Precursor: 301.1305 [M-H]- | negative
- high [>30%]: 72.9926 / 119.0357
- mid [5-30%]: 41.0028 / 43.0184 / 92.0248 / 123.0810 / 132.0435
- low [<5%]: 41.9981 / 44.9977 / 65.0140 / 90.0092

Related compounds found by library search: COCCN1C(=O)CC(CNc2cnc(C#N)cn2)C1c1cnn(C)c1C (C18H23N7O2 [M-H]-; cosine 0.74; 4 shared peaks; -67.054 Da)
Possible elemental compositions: C15H18N4O3 (-0.4 ppm), C15H26O2S2 (+1.2 ppm), C8H24ClN6O2P (-3.0 ppm), C9H24Cl2N6O (-3.6 ppm), C12H19FN4O4 (-4.2 ppm); 17 CHNOPSFCl formulas within 5 ppm
Assigned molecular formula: C15H18N4O3
Which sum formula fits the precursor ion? C15H17N4O3-
Annotate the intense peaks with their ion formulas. 123.0810 C8H11O-, 119.0357 C5H3N4-, 92.0248 C4H2N3-, 72.9926 C2HO3-, 43.0184 C2H3O-
Substructure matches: carboxylic acid, nitrile, piperidine, pyrimidine
Proposed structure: N#Cc1cncnc1N1CCC(C2CCC(C(=O)O)O2)CC1
What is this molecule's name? (2R,5S)-5-[1-(5-cyanopyrimidin-4-yl)piperidin-4-yl]oxolane-2-carboxylic acid
Which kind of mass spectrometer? Orbitrap ID-X
Which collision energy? NCE 60
